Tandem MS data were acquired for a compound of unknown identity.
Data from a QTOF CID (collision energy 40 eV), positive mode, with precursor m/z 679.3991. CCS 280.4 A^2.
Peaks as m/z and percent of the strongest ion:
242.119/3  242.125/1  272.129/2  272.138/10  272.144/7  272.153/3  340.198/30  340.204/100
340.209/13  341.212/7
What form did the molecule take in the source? [2M+H]+. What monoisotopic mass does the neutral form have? 339.1947. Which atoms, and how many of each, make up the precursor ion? C40H51N6O4+. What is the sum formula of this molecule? C20H25N3O2. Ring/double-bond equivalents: 10. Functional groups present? amide; benzene ring; pyrazole. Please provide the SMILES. Cc1c(NC(=O)c2cccc(C3CCOC3)c2)cnn1C1CCCC1. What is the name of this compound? N-(1-cyclopentyl-5-methyl-1H-pyrazol-4-yl)-3-(oxolan-3-yl)benzamide.
